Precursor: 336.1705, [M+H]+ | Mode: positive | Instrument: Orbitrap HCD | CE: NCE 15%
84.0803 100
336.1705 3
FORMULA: C20H21N3O2
FRAGMENTS: 84.0803 C5H10N+
SMILES: c1ccc(COc2ccc(-c3noc(CN4CCCC4)n3)cc2)cc1
